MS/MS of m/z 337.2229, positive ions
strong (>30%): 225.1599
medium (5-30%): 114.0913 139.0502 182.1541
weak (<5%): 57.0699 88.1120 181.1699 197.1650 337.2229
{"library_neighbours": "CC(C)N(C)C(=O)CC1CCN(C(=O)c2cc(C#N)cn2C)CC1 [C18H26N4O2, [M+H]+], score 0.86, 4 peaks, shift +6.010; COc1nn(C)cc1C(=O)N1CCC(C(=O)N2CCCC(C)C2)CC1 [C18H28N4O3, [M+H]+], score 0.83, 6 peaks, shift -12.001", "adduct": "[M+H]+", "neutral_mass": "336.2161", "candidate_formulas": "C12H29ClN8O (+1.0 ppm), C11H29N8O2P (+1.5 ppm), C17H28N4O3 (-1.5 ppm), C16H32O7 (+2.4 ppm), C10H28N10OS (-3.6 ppm); 10 CHNOPSFCl formulas within 5 ppm", "formula": "C17H28N4O3", "fragments": "225.1599 C12H21N2O2+; 182.1541 C11H20NO+; 139.0502 C6H7N2O2+", "groups": "amide, piperidine, imidazole", "smiles": "CCCCN(C)C(=O)C1CCN(C(=O)c2cn(C)c(=O)n2C)CC1", "instrument": "Orbitrap ID-X", "collision_energy": "NCE 20"}
